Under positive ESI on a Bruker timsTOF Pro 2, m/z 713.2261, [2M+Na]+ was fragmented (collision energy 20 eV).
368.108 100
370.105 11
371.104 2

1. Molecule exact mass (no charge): 345.1181
2. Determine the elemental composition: C14H23N3O3S2
